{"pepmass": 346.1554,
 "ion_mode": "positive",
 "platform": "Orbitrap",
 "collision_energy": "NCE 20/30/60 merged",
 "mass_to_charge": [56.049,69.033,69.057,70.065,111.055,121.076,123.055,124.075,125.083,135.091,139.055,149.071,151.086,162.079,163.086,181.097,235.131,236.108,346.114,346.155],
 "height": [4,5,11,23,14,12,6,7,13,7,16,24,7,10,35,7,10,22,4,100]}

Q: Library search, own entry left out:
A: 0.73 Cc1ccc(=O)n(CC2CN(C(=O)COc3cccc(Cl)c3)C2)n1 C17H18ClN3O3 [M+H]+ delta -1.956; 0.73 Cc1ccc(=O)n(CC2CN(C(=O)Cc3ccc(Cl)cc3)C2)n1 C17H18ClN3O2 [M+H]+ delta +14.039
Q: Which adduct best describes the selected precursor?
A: [M+H]+
Q: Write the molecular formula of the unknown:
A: C18H20FN3O3
Q: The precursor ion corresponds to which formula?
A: C18H21FN3O3+
Q: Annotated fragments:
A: 236.108 C13H15FNO2+; 163.086 C9H11N2O+; 149.071 C8H9N2O+; 139.055 C8H8FO+; 125.083 C7H11NO+; 121.076 C7H9N2+; 111.055 C5H7N2O+; 70.065 C4H8N+
Q: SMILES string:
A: Cc1ccc(=O)n(CC2CN(C(=O)C(C)Oc3ccccc3F)C2)n1
